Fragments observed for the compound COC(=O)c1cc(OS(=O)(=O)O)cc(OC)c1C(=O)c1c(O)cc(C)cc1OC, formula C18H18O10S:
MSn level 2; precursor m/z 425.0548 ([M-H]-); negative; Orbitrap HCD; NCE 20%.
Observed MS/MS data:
strong (>30%): 181.0505 313.0701 345.0957 425.0525
weak (<5%): 261.0062 301.1067
